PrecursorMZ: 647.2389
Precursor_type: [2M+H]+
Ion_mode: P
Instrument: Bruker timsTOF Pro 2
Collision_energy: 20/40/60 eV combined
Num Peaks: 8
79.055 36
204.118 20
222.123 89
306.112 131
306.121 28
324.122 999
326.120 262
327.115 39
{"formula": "C14H18ClN5O2", "fragments": "324.122 C14H19ClN5O2+, 306.112 C14H17ClN5O+, 79.055 C6H7+", "rdbe": "8", "smiles": "Cc1cc(O)nc(NC2CC(Cn3cc(Cl)cn3)CC2O)n1"}
